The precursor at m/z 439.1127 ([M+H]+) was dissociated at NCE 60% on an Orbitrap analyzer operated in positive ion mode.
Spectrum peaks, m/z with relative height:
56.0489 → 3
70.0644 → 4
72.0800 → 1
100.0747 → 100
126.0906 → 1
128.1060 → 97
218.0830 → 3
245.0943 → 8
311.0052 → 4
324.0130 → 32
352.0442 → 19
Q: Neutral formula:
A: C22H23BrN4O
Q: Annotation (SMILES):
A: Brc1ccc(-c2cn3c4ccccc4nc3n2CCCN2CCOCC2)cc1
